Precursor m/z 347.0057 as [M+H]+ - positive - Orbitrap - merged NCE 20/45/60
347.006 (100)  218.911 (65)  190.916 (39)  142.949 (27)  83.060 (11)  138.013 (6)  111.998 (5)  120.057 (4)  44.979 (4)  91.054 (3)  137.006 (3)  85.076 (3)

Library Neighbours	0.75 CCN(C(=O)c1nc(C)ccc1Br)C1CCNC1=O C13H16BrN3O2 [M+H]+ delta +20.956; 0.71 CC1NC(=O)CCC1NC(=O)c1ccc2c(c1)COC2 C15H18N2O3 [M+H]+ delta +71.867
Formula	C12H15BrN2O3S
Fragments	218.911 C6H4BrO2S+, 190.916 C5H4BrOS+, 142.949 C5H4Br+
Smiles	CCOc1ccc(Br)cc1S(=O)(=O)N1CCN=C1C
